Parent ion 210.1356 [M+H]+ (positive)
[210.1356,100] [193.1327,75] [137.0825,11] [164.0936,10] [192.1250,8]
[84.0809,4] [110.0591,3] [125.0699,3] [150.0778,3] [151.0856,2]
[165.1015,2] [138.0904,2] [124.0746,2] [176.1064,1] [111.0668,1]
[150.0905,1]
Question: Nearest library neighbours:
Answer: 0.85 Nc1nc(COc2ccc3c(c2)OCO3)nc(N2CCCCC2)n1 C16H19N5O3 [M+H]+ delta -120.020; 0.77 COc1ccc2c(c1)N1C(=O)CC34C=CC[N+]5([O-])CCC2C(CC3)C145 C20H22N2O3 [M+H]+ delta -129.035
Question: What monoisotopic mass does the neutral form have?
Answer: 209.1277
Question: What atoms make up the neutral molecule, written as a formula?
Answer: C9H15N5O
Question: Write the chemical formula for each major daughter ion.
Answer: 193.1327 C9H15N5+; 192.1250 C9H14N5+; 164.0936 C7H10N5+; 137.0825 C6H9N4+; 84.0809 C5H10N+
Question: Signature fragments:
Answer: 84.0809 = tetrahydropyridinium (piperidine type)
Question: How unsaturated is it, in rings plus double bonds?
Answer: 5
Question: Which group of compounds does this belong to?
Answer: Organonitrogen compounds / Amines
Question: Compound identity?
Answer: minoxidil
Question: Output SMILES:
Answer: N=c1nc(N2CCCCC2)cc(N)n1O
Question: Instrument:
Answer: Orbitrap ID-X
Question: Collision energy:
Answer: NCE 20
